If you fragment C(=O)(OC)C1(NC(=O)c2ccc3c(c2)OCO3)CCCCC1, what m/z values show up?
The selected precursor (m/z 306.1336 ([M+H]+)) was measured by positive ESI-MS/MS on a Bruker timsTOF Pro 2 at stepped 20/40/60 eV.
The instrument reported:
65.0389, 3 [C5H5+]
121.0293, 23 [C7H5O2+]
149.0243, 100 [C8H5O3+]
246.1133, 10 [C14H16NO3+]
274.1080, 3 [C15H16NO4+]
